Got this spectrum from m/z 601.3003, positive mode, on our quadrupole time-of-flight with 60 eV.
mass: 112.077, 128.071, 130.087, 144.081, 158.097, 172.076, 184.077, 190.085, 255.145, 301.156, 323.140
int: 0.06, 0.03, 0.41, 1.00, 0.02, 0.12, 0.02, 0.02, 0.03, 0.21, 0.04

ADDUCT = [2M+H]+
FORMULA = C17H20N2O3
FRAGMENTS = 301.156 C17H21N2O3+, 172.076 C11H10NO+, 144.081 C10H10N+, 130.087 C6H12NO2+, 112.077 C6H10NO+
SMILES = Cc1cccc2[nH]cc(CC(=O)N3CCCC(C(=O)O)C3)c12
